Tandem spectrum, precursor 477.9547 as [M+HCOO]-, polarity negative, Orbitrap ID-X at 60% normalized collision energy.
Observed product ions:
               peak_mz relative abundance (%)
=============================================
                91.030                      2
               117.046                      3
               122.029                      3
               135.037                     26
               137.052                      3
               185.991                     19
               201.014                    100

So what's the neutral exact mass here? 432.9566
Ion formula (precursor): C15H14BrFN3O5S2-
Precursor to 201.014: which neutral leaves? C8H8BrNO3S
Top-ranked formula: C14H13BrFN3O3S2
Candidate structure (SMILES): CN1c2ccc(F)cc2N(CCNC(=O)c2cc(Br)cs2)S1(=O)=O
